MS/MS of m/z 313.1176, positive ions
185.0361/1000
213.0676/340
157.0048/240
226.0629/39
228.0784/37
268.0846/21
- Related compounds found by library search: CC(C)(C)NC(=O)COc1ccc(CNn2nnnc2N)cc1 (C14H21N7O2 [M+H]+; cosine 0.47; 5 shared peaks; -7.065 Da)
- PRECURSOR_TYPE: [M+H]+
- Best-fit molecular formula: C12H17ClN6O2
- Write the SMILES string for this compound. CCOc1cc(CNn2nnnc2N)cc(Cl)c1OCC
- Instrument: Orbitrap ID-X
- CE: 20% (normalized)
